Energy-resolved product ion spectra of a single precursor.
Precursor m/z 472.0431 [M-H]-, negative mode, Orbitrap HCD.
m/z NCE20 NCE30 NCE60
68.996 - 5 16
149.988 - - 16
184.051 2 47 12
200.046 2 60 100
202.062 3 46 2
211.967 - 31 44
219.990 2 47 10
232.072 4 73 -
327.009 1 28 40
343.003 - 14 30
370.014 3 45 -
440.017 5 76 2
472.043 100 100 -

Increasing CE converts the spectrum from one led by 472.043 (C20H15Cl2F3N3O3-) to one led by 200.046 (C10H6N3O2-).
FORMULA: C20H16Cl2F3N3O3
CLASS: Benzoic acids and derivatives
NAME: Fluxametamide
SMILES: CON=CNC(=O)c1ccc(C2=NOC(c3cc(Cl)cc(Cl)c3)(C(F)(F)F)C2)cc1C
